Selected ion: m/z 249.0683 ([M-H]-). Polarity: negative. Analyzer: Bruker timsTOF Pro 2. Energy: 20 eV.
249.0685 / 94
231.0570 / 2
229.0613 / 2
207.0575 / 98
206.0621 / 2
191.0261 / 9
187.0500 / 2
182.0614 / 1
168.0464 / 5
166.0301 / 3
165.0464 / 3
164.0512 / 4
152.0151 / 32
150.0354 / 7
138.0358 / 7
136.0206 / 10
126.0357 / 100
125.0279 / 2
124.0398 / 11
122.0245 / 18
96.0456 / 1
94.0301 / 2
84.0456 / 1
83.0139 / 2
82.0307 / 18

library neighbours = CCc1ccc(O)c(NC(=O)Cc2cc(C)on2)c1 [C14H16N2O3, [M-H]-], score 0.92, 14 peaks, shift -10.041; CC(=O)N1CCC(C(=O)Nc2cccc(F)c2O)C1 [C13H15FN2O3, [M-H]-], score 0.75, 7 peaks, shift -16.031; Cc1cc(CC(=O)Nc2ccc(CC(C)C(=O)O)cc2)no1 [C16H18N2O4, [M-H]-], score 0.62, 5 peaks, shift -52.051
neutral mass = 250.0754
candidate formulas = C12H11FN2O3 (+0.8 ppm), C10H13F3N2S (+1.7 ppm), C11H16ClFO3 (-6.5 ppm), C12H14N2O2S (-8.1 ppm); 23 CHNOPSFCl formulas within 10 ppm
formula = C12H11FN2O3
fragments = 207.0575 C10H8FN2O2-; 152.0151 C7H3FNO2-; 126.0357 C6H5FNO-; 124.0398 C6H6NO2-; 122.0245 C6H4NO2-
groups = amide; phenol; benzene ring; aryl fluoride
smiles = Cc1cc(CC(=O)Nc2cc(F)ccc2O)no1
name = N-(5-fluoro-2-hydroxyphenyl)-2-(5-methyl-1,2-oxazol-3-yl)acetamide
